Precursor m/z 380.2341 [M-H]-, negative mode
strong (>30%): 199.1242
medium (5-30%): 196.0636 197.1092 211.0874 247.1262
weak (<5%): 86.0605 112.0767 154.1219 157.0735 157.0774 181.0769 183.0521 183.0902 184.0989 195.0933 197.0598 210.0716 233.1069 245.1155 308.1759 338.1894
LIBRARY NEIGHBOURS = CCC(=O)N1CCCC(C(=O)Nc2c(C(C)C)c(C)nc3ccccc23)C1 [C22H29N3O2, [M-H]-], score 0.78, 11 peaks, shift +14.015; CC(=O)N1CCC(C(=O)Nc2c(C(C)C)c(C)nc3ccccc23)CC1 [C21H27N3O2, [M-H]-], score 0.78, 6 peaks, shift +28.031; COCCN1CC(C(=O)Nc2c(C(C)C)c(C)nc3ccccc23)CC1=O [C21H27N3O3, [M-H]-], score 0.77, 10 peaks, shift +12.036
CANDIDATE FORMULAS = C23H31N3O2 (-0.7 ppm), C22H36ClNO2 (-5.5 ppm), C19H27N9 (+6.4 ppm), C20H35N3O2S (-9.5 ppm); 31 CHNOPSFCl formulas within 10 ppm
FORMULA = C23H31N3O2
SMILES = C1CC(C(=O)Nc2c(C(C)C)c(C)nc3ccccc23)CCN1C(=O)C(C)C
INSTRUMENT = Bruker timsTOF Pro 2
COLLISION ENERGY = 60 eV
CCS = 213.6
